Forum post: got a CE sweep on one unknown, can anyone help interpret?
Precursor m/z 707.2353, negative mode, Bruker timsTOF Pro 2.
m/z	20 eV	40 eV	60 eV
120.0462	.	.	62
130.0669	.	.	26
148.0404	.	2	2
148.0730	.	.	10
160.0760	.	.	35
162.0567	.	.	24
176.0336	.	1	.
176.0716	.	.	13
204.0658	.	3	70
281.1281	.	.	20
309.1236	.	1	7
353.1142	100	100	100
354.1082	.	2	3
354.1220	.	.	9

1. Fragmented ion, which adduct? [2M-H]-
2. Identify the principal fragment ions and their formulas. 353.1142 C19H17N2O5-; 176.0716 C10H10NO2-; 162.0567 C9H8NO2-; 160.0760 C10H10NO-; 130.0669 C9H8N-; 120.0462 C7H6NO-
3. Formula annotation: C19H18N2O5
4. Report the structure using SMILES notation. CC1Oc2ccccc2N(CC(=O)NCc2cccc(C(=O)O)c2)C1=O
